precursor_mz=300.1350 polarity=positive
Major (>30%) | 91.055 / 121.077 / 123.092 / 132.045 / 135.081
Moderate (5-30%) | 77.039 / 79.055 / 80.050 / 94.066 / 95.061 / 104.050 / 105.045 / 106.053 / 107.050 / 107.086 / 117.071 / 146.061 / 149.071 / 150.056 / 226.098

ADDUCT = [M+H]+
FORMULA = C16H17N3O3
SMILES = Cc1ccc(NC(=O)c2c(C3CC3)cnn2C)cc1C(=O)O
INSTRUMENT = Bruker timsTOF Pro 2
COLLISION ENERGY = 40 eV
CCS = 168.0
